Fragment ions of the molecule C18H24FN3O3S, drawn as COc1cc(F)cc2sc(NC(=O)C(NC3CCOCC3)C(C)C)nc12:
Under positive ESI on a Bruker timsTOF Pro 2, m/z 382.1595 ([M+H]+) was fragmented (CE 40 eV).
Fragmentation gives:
intense: [156.139 112.113 199.034]
moderate: [184.011]
faint: [86.097 84.081 72.081 126.128 85.065]
CCS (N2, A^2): 195.7
